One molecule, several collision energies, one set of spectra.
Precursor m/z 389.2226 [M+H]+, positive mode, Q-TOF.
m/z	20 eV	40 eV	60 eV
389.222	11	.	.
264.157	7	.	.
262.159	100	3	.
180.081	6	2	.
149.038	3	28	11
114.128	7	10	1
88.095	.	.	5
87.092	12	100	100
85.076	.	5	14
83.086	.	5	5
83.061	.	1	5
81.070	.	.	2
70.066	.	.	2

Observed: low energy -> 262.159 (C11H24N3O2S+) base peak; high energy -> 87.092 (C4H11N2+) base peak.
1. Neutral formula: C17H32N4O4S
2. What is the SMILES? CN(C1CCCCC1)S(=O)(=O)N1CCN(C(=O)NC2CCOCC2)CC1
